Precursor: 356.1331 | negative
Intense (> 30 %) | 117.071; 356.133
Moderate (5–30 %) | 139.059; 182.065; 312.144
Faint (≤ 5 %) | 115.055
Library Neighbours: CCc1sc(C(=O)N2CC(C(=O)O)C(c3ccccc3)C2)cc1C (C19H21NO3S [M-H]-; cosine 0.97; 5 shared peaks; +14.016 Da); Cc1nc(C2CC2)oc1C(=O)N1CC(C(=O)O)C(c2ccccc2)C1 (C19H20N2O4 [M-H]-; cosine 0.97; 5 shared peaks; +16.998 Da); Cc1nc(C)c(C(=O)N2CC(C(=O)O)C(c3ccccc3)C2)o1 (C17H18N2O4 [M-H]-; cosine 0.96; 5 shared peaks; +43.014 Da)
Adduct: [M-H]-
Candidate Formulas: C20H23NO3S (+1.4 ppm), C11H23N3O10 (+5.7 ppm), C12H22ClF2N5O3 (+6.9 ppm); 67 CHNOPSFCl formulas within 10 ppm
Formula: C20H23NO3S
Smiles: CCCc1cc(C(=O)N2CC(C(=O)O)C(c3ccccc3)C2)sc1C
Name: rac-(3R,4R)-1-(5-methyl-4-propylthiophene-2-carbonyl)-4-phenylpyrrolidine-3-carboxylic acid
Instrument: Bruker timsTOF Pro 2
Collision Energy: 20/40/60 eV combined
Ccs: 198.2
